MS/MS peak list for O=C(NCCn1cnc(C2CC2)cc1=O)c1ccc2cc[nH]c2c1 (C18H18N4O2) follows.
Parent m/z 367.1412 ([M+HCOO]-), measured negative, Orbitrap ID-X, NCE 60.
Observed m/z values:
above 30% of base peak: 135.056 [C7H7N2O-], 155.061 [C10H7N2-], 185.071 [C11H9N2O-]. 5-30%: 44.998, 141.045 [C9H5N2-]. below 5%: 116.050 [C8H6N-].
